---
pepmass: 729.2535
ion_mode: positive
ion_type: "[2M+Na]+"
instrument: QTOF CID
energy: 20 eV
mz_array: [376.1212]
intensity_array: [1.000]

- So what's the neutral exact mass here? 353.1310
- what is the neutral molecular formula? C18H19N5OS
- Annotate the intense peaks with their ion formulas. 376.1212 C18H19N5NaOS+
